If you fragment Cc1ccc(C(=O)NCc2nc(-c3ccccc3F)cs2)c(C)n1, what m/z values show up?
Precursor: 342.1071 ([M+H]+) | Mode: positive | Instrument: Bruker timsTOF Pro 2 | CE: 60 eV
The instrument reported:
**MAJOR [>30%]** 106.0656 [C7H8N+] 134.0606 [C8H8NO+]
**MODERATE [5-30%]** 77.0395 79.0549 152.0098
**MINOR [<5%]** 91.0421 [C6H5N+] 108.0813 [C7H10N+] 109.0454 [C7H6F+] 180.0283 [C9H7FNS+]
Ion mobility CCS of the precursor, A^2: 182.1
